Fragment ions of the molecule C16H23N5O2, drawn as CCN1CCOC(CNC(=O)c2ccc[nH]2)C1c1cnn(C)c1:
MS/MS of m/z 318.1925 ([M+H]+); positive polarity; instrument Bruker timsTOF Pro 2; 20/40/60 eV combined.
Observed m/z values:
strong (>30%): 72.081 94.029 95.061 109.076 125.071 196.145 208.145 318.193
Ion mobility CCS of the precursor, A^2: 174.8
